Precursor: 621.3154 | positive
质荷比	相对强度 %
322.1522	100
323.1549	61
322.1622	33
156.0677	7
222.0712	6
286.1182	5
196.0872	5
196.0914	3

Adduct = [2M+Na]+
Formula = C17H21N3O2
Fragments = 322.1522 C17H21N3NaO2+, 196.0872 C12H10N3+
Name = 2-cyclobutyl-2-hydroxy-N-[(1-phenyl-1H-imidazol-2-yl)methyl]propanamide
Smiles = c1ccccc1-n1ccnc1CNC(=O)C(C)(O)C1CCC1
Instrument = Bruker timsTOF Pro 2
Collision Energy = 60 eV
Ccs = 254.2
